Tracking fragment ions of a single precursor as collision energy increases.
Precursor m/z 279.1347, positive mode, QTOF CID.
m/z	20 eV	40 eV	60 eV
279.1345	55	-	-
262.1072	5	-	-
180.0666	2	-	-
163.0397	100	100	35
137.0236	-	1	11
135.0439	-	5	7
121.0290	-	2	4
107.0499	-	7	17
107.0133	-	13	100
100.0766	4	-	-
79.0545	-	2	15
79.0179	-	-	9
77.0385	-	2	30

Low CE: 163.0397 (C9H7O3+) most intense. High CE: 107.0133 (C6H3O2+) most intense.
Question: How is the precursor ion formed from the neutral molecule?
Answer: [M+H]+
Question: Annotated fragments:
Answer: 163.0397 C9H7O3+, 137.0236 C7H5O3+, 107.0499 C7H7O+, 107.0133 C6H3O2+, 79.0545 C6H7+, 77.0385 C6H5+
Question: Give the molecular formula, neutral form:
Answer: C14H18N2O4
Question: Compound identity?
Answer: 1-[4-(2,3-dihydro-1,4-benzodioxine-5-carbonyl)morpholin-2-yl]methanamine
Question: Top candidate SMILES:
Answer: NCC1CN(C(=O)c2cccc3c2OCCO3)CCO1
